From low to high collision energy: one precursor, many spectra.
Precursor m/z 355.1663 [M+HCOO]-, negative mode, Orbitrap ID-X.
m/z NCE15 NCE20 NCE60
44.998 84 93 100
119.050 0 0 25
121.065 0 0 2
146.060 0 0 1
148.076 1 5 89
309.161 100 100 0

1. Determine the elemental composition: C19H22N2O2
2. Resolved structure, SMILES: Cc1cccc(CCNC(=O)N2CCc3ccc(O)cc3C2)c1
